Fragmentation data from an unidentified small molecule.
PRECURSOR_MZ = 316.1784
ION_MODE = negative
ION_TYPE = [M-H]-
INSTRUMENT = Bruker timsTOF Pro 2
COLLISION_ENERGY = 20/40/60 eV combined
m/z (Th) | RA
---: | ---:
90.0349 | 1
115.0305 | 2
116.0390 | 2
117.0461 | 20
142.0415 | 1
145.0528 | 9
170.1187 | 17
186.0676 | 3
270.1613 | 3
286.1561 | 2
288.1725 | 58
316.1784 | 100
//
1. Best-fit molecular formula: C16H23N5O2
2. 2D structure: CC(C)(C)CCC(CO)NC(=O)c1cncc(-n2ccnn2)c1
